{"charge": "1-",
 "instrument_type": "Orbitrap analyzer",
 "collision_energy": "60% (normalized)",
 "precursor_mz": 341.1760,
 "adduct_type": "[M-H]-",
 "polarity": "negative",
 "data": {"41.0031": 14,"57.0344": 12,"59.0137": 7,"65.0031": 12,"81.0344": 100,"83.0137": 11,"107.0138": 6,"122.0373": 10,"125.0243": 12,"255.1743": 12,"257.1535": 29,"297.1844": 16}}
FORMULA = C21H26O4
RDBE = 9
CLASS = Organooxygen compounds / Carbonyl compounds
NP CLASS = Polyketides > Phloroglucinols
GROUPS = ketone, phenol, benzene ring, long alkyl chain
SMILES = O=C(CCCCCCCCc1ccccc1)c1c(O)cc(O)cc1O
NAME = 9-phenyl-1-(2,4,6-trihydroxyphenyl)nonan-1-one
MAIN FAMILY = Myristicaceae
